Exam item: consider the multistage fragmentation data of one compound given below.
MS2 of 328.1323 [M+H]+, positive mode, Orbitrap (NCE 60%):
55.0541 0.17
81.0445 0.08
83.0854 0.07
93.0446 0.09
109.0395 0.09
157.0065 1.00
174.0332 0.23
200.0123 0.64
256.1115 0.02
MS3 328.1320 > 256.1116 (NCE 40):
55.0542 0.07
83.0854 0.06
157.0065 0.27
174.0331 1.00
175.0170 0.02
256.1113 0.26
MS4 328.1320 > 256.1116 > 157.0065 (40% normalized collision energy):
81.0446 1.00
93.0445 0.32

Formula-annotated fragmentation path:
C14H22N3O4S+ -(C3H4O2)-> C11H18N3O2S+ -(C6H13N)-> C5H5N2O2S+
{"formula": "C14H21N3O4S", "smiles": "CCOC(=O)NS(=O)(=O)c1cnccc1NC1CCCCC1", "name": "ethyl [4-(cyclohexylamino)-3-pyridinyl]sulfonylcarbamate"}
